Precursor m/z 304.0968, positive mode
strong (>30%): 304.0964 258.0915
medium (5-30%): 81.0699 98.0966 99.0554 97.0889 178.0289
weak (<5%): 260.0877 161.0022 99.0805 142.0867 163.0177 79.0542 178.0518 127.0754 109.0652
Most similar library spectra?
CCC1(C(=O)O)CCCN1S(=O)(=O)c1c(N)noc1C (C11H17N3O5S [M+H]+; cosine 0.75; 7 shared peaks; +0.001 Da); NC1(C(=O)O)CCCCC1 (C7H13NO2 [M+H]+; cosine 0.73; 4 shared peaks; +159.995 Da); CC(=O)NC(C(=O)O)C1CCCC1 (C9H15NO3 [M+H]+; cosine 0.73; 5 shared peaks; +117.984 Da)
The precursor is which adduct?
[M+H]+
Molecular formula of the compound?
C11H17N3O5S
Main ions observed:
258.0915 C10H16N3O3S+, 178.0289 C4H8N3O3S+, 99.0554 C4H7N2O+, 98.0966 C6H12N+, 97.0889 C6H11N+, 81.0699 C6H9+
Index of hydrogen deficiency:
5
Translate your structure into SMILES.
Cc1onc(N)c1S(=O)(=O)N1C(C(=O)O)CCC1(C)C
Instrument:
Bruker timsTOF Pro 2
Which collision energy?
20 eV
Collision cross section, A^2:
159.6
